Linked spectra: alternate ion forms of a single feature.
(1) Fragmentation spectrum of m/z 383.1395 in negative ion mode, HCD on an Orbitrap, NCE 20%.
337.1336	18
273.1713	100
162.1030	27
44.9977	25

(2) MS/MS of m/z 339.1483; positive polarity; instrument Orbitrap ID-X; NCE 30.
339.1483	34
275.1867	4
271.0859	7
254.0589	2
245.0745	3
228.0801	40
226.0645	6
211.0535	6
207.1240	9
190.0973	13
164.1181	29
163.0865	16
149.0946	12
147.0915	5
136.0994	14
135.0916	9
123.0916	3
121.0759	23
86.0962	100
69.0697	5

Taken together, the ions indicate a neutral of 338.1413 from 383.1395 as [M+HCOO]-, 338.1410 from 339.1483 as [M+H]+.
1. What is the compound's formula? C15H22N4O3S
2. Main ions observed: from the [M+HCOO]- precursor, 337.1336 C15H21N4O3S-, 273.1713 C15H21N4O-, 162.1030 C9H12N3-
3. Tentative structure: Cc1cc2c(cc1NC(=O)NC1CCCC1)N(C)S(=O)(=O)N2C
